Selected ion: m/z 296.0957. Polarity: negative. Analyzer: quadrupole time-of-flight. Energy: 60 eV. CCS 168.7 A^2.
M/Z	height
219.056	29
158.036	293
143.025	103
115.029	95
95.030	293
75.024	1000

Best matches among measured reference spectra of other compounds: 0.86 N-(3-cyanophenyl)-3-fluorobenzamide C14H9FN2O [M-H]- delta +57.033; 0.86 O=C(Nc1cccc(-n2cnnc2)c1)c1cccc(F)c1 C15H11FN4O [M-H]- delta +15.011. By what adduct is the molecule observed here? [M-H]-. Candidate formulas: C15H12FN5O (+1.3 ppm), C10H12F5N5 (+5.7 ppm), C14H16FNO5 (+5.8 ppm), C15H15N5S (-6.2 ppm); 30 CHNOPSFCl formulas within 10 ppm. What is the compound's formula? C15H12FN5O. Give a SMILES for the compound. c1cc(NC(=O)c2ccccc2F)cc(-c2nnnn2C)c1.
